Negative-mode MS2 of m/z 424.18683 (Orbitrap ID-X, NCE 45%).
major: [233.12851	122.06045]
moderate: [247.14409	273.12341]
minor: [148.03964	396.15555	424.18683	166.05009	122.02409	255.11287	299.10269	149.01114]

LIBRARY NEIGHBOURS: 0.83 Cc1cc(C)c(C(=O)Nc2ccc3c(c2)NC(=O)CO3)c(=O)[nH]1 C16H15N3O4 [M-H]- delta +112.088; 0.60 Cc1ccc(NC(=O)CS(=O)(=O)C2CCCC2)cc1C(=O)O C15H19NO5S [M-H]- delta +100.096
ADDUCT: [M-H]-
FORMULA: C23H27N3O5
FRAGMENTS: 396.15555 C21H22N3O5-; 273.12341 C15H17N2O3-; 247.14409 C14H19N2O2-; 233.12851 C13H17N2O2-; 166.05009 C8H8NO3-; 148.03964 C8H6NO2-; 122.06045 C7H8NO-; 122.02409 C6H4NO2-
RDBE: 12
GROUPS: amide, benzene ring, pyrimidine
SMILES: O=C(Cn1c2c(c(=O)n(C3CCCCC3)c1=O)CCC2)Nc1ccc2c(c1)OCCO2
